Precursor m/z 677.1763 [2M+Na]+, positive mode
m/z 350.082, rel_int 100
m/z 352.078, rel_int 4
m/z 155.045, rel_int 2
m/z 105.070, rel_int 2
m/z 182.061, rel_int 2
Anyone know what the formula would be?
C18H17NO3S
Formula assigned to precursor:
C36H34N2NaO6S2+
functional_groups:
sulfone, benzene ring
SMILES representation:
c1(CS(=O)(=O)Cc2ccc(C)cc2)cc(-c2ccccc2)on1
Instrument:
Bruker timsTOF Pro 2
Which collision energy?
40 eV
CCS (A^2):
257.4
